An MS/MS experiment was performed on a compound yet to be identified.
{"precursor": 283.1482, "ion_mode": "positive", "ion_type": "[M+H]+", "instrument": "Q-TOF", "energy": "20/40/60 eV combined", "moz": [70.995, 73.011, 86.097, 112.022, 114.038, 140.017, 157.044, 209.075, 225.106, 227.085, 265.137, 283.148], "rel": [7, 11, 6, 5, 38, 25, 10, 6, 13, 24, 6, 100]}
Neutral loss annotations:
H2O (water) to 265.137
Top-ranked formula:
C14H22N2O2S
Top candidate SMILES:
Cc1nc(C)c(C(=O)NC2CC(C)(C)OC2(C)C)s1
